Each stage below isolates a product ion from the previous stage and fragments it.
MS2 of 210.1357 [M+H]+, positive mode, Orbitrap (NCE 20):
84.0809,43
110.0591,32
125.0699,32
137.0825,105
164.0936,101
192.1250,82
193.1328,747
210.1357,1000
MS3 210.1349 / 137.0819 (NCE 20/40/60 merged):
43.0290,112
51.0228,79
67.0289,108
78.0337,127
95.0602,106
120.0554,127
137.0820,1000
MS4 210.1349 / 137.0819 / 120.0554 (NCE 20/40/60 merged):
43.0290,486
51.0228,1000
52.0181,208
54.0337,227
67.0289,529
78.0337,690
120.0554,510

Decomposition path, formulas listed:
C9H16N5O+, minus C3H7NO gives C6H9N4+, minus H3N gives C6H6N3+
1. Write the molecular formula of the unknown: C9H15N5O
2. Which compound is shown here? minoxidil
3. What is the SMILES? N=c1nc(N2CCCCC2)cc(N)n1O
